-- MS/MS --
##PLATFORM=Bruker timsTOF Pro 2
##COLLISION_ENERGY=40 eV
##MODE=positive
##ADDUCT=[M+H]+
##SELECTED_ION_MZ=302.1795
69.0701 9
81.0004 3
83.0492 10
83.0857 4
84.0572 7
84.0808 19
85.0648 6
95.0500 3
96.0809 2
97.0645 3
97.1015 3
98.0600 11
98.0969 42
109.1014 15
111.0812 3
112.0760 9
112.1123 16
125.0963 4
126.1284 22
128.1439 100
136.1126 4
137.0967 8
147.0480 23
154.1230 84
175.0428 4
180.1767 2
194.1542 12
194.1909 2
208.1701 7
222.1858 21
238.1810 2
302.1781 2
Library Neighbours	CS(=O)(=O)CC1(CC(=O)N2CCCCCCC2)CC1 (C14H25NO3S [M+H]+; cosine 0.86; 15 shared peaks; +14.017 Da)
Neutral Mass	301.1712
Formula	C15H27NO3S
Precursor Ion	C15H28NO3S+
Groups	amide; sulfone
Smiles	CCC1CCCN(C(=O)CC2(CS(C)(=O)=O)CC2)CC1
Name	1-(4-ethylazepan-1-yl)-2-[1-(methanesulfonylmethyl)cyclopropyl]ethan-1-one
